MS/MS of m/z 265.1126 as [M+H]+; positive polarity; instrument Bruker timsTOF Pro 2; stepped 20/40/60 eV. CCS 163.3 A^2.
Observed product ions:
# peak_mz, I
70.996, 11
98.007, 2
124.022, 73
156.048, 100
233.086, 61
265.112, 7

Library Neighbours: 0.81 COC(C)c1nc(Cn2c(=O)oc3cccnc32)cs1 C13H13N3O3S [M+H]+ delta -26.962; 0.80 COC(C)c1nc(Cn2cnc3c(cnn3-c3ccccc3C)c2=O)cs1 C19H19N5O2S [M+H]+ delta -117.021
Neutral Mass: 264.1045
Candidate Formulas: C12H16N4OS (+3.2 ppm), C11H18ClFN2O2 (+4.7 ppm), C14H14F2N2O (-7.9 ppm); 21 CHNOPSFCl formulas within 10 ppm
Formula: C12H16N4OS
Smiles: COC(C)c1nc(Cn2cc(C3CC3)nn2)cs1
